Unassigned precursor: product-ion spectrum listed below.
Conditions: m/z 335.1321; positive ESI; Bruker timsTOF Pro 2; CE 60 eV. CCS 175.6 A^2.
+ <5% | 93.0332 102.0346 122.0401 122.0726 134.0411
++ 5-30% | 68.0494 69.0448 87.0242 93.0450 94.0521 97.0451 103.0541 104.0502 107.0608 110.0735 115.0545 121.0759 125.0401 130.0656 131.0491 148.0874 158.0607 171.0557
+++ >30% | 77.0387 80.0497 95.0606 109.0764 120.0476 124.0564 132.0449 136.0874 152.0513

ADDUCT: [M+H]+
NEUTRAL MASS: 334.1241
PRECURSOR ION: C16H17F2N4O2+
FRAGMENTS: 136.0874 C7H10N3+; 95.0606 C5H7N2+; 77.0387 C6H5+
DIAGNOSTIC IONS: 77.0387 = phenyl
FORMULA: C16H16F2N4O2
RDBE: 10
GROUPS: lactam, aniline nitrogen, benzene ring, pyrimidine
SMILES: Cc1nccc(NC2CCN(c3ccccc3OC(F)F)C2=O)n1
NAME: 1-[2-(difluoromethoxy)phenyl]-3-[(2-methylpyrimidin-4-yl)amino]pyrrolidin-2-one
